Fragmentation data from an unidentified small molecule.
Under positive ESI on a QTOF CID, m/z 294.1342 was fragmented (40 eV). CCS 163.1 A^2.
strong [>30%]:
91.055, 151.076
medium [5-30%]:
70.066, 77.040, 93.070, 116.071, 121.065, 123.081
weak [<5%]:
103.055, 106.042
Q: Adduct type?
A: [M+H]+
Q: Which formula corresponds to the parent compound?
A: C15H19NO5
Q: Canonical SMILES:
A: COc1cccc(OC)c1CC(=O)N1CCCC1C(=O)O
